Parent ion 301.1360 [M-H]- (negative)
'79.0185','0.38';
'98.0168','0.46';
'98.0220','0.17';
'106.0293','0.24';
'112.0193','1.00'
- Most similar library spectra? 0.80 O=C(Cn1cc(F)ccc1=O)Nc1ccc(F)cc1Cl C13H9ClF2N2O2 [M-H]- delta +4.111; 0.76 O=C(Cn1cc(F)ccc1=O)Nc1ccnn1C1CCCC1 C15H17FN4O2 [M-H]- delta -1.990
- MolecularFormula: C17H19FN2O2
- Major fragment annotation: 106.0293 C6H4NO-, 79.0185 C5H3O-
- Proposed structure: CCc1ccc(C(C)NC(=O)Cn2cc(F)ccc2=O)cc1
- Instrument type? Bruker timsTOF Pro 2
- CE: 60 eV
- Collision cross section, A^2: 177.0
